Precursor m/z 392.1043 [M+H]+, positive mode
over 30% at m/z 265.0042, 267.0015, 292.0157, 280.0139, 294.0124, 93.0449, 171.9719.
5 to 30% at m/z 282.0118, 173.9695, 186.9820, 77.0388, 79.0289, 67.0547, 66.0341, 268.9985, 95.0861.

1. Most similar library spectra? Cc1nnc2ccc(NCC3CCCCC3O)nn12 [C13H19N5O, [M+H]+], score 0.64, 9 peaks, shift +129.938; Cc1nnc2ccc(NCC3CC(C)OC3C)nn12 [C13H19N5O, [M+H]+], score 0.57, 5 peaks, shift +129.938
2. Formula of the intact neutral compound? C18H19Cl2N5O
3. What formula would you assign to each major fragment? 292.0157 C12H8Cl2N5+; 265.0042 C11H7Cl2N4+; 77.0388 C6H5+
4. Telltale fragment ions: 77.0388 = phenyl
5. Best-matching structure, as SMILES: CC1CC(CNc2ccc3nnc(-c4cc(Cl)cc(Cl)c4)n3n2)CCO1
6. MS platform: Bruker timsTOF Pro 2
7. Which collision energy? 60 eV
8. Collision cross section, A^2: 193.1
